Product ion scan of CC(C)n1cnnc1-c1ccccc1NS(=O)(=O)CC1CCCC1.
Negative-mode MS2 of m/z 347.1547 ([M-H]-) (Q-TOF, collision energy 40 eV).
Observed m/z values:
63.962(4) O2S-;158.058(5);159.068(100) C8H7N4-;305.108(8) C14H17N4O2S-;347.155(36) C17H23N4O2S-
